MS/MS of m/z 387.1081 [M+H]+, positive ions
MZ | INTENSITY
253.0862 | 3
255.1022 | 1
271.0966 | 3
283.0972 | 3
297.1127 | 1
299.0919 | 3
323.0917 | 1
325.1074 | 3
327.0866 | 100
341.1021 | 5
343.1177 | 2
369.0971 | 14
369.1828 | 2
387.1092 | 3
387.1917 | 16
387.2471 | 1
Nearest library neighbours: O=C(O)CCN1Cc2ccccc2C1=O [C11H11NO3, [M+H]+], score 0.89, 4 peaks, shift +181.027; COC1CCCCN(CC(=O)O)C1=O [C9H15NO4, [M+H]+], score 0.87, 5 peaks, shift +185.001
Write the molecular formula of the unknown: C20H18O8
Fragment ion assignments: 369.0971 C20H17O7+, 341.1021 C19H17O6+, 327.0866 C18H15O6+, 299.0919 C17H15O5+, 283.0972 C17H15O4+
What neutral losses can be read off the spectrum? H2O (water) to 369.0971; CH2O2 (formic acid (or H2O + CO)) to 341.1021; C2H4O2 (acetic acid) to 327.0866
What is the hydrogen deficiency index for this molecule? 12
So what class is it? Biphenyls and derivatives
Annotated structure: c1(OC)c(C2=CC(=O)OC2CC(=O)O)cc(OC)c(-c2ccc(O)cc2)c1O
Which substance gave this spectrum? 2-[3-[3-hydroxy-4-(4-hydroxyphenyl)-2,5-dimethoxyphenyl]-5-oxo-2H-furan-2-yl]acetic acid
Which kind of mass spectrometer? Orbitrap ID-X
CE: NCE 20%
